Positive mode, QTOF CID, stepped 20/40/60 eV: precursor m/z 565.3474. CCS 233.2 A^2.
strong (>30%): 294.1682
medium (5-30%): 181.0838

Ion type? [2M+Na]+. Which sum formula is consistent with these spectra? C14H25NO4. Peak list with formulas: 294.1682 C14H25NNaO4+. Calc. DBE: 3. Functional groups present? carboxylic acid; amide. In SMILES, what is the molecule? CC1CCC(CCC(=O)NC(C(=O)O)C(C)(C)C)O1.
